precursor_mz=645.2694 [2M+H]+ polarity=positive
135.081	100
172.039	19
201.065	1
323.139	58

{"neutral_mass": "322.1317", "formula": "C19H18N2O3", "fragments": "323.139 C19H19N2O3+; 172.039 C10H6NO2+; 135.081 C9H11O+", "smiles": "COc1ccc(CNC(=O)c2c[nH]c(=O)c3ccccc23)cc1C", "instrument": "Bruker timsTOF Pro 2", "collision_energy": "40 eV", "ccs": "238.4"}
